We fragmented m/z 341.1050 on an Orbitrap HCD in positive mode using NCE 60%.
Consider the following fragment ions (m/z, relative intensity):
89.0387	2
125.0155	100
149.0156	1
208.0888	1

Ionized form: [M+H]+. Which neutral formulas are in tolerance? C14H22F2O3S2 (-0.4 ppm), C19H17ClN2O2 (-0.4 ppm), C16H21Cl2F3 (+1.4 ppm), C11H20F4O5S (+2.8 ppm); 44 CHNOPSFCl formulas within 5 ppm. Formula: C19H17ClN2O2. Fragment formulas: 125.0155 C7H6Cl+. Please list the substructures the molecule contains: benzene ring, pyrimidine, aryl chloride. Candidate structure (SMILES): CCOc1ccc(-c2cc(=O)n(Cc3ccccc3Cl)cn2)cc1.
